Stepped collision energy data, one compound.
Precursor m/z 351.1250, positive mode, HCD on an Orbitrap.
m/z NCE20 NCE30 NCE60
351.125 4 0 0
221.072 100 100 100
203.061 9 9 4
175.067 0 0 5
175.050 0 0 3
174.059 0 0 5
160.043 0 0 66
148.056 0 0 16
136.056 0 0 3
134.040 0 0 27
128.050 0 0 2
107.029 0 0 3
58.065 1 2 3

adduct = [M+H]+
fragments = 160.043 C9H5FN2+
formula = C19H15FN4O2
smiles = Cc1cc(C(=O)Nc2ccc3c(c2)C(=O)NC3)nn1-c1ccc(F)cc1
